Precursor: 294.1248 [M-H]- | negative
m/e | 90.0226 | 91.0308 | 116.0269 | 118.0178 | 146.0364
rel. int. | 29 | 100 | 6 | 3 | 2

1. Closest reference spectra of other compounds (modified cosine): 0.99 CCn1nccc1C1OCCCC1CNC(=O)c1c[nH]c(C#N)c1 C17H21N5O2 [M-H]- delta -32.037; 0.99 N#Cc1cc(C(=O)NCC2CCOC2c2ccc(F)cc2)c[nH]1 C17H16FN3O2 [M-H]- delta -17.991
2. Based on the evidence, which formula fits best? C17H17N3O2
3. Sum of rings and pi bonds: 11
4. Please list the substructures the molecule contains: amide; nitrile; benzene ring
5. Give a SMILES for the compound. N#Cc1cc(C(=O)NCC2CCOC2c2ccccc2)c[nH]1
6. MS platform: Bruker timsTOF Pro 2
7. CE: 60 eV
8. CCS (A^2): 176.1
